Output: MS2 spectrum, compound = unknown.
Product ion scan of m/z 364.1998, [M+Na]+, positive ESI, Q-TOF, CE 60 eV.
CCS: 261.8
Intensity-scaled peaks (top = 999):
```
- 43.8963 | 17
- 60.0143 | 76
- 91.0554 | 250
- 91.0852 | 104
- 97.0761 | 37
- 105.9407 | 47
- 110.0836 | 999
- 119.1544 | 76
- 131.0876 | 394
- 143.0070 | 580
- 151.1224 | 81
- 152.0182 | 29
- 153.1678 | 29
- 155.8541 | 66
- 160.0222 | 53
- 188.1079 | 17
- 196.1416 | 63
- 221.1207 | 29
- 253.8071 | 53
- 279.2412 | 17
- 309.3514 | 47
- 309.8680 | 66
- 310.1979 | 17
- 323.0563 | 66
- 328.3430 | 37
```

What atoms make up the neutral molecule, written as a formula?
C20H27N3O2
Please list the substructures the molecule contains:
amide, benzene ring
Which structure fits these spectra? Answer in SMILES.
CN(C(=O)CCc1nc(C(C)(C)C)no1)C1CCc2ccccc2C1
